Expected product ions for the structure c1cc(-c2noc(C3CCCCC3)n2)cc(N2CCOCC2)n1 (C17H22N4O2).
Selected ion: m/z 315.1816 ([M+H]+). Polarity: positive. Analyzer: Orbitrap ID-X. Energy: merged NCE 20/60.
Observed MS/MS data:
# ProductMz	int
83.085	30
95.012	47
95.060	64
146.071	105
161.082	50
162.066	541
178.098	186
190.097	32
206.093	130
228.102	45
271.156	159
315.182	999
